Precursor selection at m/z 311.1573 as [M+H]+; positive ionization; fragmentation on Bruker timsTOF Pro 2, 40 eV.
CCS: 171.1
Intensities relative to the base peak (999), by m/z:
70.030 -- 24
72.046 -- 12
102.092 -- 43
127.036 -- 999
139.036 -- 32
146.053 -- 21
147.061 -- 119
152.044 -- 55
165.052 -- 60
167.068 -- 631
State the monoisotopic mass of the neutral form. 310.1493
Single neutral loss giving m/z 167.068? C6H12N2O2
Write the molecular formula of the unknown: C16H20F2N2O2
Unsaturation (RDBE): 7
Which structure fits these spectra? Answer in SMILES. C1COCC(C)N1C(=O)NC(c1cc(F)ccc1F)C1CC1
Name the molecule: N-[cyclopropyl(2,5-difluorophenyl)methyl]-3-methylmorpholine-4-carboxamide
